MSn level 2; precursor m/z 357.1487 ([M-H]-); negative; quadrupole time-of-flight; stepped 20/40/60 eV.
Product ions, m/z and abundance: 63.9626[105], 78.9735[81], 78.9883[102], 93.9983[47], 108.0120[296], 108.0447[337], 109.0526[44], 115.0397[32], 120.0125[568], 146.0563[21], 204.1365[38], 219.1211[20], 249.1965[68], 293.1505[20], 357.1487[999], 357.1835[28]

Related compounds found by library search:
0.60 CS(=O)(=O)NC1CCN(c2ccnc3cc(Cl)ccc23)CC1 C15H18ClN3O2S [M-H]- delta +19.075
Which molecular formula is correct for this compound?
C16H26N2O5S
Assign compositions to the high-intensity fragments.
120.0125 C3H6NO2S-; 108.0447 C6H6NO-; 108.0120 C2H6NO2S-
Propose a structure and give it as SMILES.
O(C)C(=O)c1oc(CN2CCCCC2CCNS(C)(=O)=O)cc1C
